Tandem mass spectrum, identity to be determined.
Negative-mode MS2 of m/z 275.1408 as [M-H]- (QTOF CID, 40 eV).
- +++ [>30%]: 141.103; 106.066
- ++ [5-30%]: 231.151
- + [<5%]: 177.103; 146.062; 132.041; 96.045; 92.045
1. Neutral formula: C15H20N2O3
2. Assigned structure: Cc1cc(NC(=O)CN(C)C2CCC2)cc(C(=O)O)c1
3. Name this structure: 3-{2-[cyclobutyl(methyl)amino]acetamido}-5-methylbenzoic acid
